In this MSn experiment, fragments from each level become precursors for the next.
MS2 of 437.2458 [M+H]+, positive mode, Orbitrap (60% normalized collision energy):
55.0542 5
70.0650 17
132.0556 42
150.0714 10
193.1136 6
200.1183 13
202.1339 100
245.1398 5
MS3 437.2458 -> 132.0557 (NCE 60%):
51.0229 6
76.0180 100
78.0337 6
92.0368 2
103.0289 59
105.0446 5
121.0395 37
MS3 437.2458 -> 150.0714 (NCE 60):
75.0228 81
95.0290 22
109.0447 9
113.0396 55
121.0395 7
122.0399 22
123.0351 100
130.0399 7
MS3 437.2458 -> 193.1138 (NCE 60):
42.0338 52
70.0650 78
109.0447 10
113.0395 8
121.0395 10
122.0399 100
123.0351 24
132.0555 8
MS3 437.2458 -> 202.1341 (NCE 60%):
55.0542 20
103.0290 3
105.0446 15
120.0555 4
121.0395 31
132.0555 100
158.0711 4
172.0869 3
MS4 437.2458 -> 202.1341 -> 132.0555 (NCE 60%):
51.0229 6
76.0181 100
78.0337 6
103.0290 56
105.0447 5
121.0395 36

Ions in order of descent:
C24H30FN6O+ -(C17H24FN3O)-> C7H6N3+
C24H30FN6O+ -(C15H21N5O)-> C9H9FN+
C24H30FN6O+ -(C13H16N4O)-> C11H14FN2+
Q: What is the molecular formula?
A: C24H29FN6O
Q: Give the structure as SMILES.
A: CC1CCN(c2ccc(-c3noc(CN4CCN(c5ccccc5F)CC4)n3)cn2)CC1
